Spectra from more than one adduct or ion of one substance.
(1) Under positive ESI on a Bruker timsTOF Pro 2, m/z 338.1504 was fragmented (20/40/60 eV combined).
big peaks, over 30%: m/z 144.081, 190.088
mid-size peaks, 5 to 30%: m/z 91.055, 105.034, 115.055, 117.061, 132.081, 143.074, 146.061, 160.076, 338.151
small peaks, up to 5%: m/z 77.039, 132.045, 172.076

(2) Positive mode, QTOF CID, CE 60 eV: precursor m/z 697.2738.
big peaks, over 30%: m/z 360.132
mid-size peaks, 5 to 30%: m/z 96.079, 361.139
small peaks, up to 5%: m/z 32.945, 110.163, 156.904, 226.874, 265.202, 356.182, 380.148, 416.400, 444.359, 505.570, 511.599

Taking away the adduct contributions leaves 337.1431 from 338.1504 as [M+H]+; 337.1423 from 697.2738 as [2M+Na]+.
{"formula": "C19H19N3O3", "fragments": "from the [2M+Na]+ precursor, 360.132 C19H19N3NaO3+, 96.079 C4H11NNa+", "smiles": "Cc1nc2cc(NC(=O)c3ccccc3N3CCOCC3)ccc2o1"}
